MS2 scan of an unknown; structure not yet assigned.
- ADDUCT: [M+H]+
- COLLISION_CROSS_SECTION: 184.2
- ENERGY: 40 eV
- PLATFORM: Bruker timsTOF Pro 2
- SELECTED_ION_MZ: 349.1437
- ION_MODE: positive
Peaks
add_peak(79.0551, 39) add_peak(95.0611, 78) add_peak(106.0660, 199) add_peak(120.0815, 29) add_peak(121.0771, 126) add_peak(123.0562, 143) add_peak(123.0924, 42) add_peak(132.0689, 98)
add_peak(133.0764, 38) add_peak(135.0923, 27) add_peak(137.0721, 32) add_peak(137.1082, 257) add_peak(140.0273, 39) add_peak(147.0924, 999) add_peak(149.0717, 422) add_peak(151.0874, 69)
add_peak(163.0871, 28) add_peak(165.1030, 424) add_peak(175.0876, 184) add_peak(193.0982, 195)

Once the [M+H]+ adduct is accounted for, M = 349.1437 - 1.0073 = 348.1364 Da.
Accurate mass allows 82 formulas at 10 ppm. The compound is C17H21ClN4O2 (+3.2 ppm, 9 rings plus double bonds).
Peak-by-peak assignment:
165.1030 C9H13N2O+, loss of C8H9ClN2O
151.0874 C8H11N2O+, loss of C9H11ClN2O
149.0717 C8H9N2O+, loss of C9H13ClN2O
147.0924 C9H11N2+, loss of C8H11ClN2O2
137.1082 C8H13N2+, loss of C9H9ClN2O2
132.0689 C8H8N2+, loss of C9H14ClN2O2
123.0562 C6H7N2O+, loss of C11H15ClN2O
106.0660 C7H8N+, loss of C10H14ClN3O2
95.0611 C5H7N2+, loss of C12H15ClN2O2
Interpreted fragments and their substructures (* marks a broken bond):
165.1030 *c1cn(C)nc1C1CCOCC1
151.0874 *c1cn(*)nc1C1CCOCC1
106.0660 *c1ccc(C(*)C)nc1
The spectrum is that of N-[(1R)-1-(5-chloropyridin-2-yl)ethyl]-1-methyl-3-(oxan-4-yl)-1H-pyrazole-4-carboxamide, C17H21ClN4O2, SMILES CC(NC(=O)c1cn(C)nc1C1CCOCC1)c1ccc(Cl)cn1.
